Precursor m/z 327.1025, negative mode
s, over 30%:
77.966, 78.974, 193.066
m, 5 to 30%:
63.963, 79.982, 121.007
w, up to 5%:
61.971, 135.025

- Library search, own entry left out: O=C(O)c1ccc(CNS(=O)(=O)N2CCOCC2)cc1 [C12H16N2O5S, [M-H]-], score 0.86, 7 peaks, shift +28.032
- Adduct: [M-H]-
- Formulas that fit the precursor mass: C14H20N2O5S (+1.5 ppm), C17H25ClS2 (+3.5 ppm), C10H14ClFN10 (+6.8 ppm), C14H21ClN4OS (-8.2 ppm); 66 CHNOPSFCl formulas within 10 ppm
- State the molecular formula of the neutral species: C14H20N2O5S
- Major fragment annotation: 193.066 C6H13N2O3S-, 78.974 HNO2S-, 77.966 NO2S-
- rdbe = 6
- Structure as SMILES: CC1(C)CN(S(=O)(=O)NCc2ccc(C(=O)O)cc2)CCO1
- Instrument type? Bruker timsTOF Pro 2
- Collision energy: 60 eV
- Collision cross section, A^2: 181.3
